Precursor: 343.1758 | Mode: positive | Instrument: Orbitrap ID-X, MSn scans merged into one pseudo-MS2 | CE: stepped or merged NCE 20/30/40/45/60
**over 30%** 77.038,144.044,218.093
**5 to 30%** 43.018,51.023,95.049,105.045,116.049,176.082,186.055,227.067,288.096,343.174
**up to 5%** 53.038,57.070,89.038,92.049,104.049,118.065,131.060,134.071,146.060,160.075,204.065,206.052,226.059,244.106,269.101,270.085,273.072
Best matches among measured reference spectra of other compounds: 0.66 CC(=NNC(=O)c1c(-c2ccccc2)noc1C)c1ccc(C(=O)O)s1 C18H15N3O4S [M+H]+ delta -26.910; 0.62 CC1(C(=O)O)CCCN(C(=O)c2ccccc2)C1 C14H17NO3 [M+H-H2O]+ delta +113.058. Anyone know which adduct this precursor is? [M+H]+. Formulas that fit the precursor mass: C18H30O2S2 (-0.6 ppm), C18H22N4O3 (-1.9 ppm), C11H27FN6OS2 (+3.9 ppm); 26 CHNOPSFCl formulas within 5 ppm. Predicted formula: C18H22N4O3. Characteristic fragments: 77.038 = phenyl. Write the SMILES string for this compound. Cc1onc(-c2ccccc2)c1C(=O)NNC(=O)NC1CCCCC1.
